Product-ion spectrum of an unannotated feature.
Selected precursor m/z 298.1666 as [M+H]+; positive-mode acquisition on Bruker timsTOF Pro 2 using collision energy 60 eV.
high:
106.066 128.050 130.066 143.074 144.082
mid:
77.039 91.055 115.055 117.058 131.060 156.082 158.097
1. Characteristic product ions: 77.039 = phenyl
2. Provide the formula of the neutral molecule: C16H19N5O
3. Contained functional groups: amide, benzene ring
4. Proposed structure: CC12CCCCC1N(C(=O)Cn1cnnn1)c1ccccc12
